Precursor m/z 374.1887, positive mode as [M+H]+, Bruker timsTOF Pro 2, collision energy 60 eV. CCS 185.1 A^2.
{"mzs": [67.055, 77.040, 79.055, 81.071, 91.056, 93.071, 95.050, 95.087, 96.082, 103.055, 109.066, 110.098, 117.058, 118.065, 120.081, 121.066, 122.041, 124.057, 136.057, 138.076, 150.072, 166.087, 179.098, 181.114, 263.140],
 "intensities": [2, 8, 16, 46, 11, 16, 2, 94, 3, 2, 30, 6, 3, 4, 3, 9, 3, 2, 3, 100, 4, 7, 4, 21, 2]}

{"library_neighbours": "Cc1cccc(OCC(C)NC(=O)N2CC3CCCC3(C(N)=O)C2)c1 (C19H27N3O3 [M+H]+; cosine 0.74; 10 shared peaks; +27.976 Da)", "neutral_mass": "373.1802", "candidate_formulas": "C12H23N9O5 (-2.1 ppm), C20H24FN3O3 (+3.4 ppm), C17H26ClF2N5 (-8.2 ppm), C18H24ClN7 (+8.7 ppm); 68 CHNOPSFCl formulas within 10 ppm", "formula": "C20H24FN3O3", "fragments": "181.114 C10H14FN2+; 179.098 C10H12FN2+; 166.087 C9H12NO2+; 150.072 C9H9FN+; 118.065 C8H8N+; 110.098 C7H12N+; 95.087 C7H11+; 81.071 C6H9+", "groups": "amide, imide, aniline nitrogen, benzene ring, piperazine, aryl fluoride", "name": "2-{2-[4-(2-fluorophenyl)piperazin-1-yl]-2-oxoethyl}-2-azaspiro[4.4]nonane-1,3-dione", "smiles": "O=C(CN1C(=O)CC2(CCCC2)C1=O)N1CCN(c2ccccc2F)CC1"}
